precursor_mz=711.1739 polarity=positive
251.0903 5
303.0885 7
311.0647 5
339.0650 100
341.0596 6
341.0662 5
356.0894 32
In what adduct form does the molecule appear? [2M+H]+. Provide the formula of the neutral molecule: C17H14ClN5O2. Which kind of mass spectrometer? Bruker timsTOF Pro 2. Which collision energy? 60 eV. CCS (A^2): 258.1.
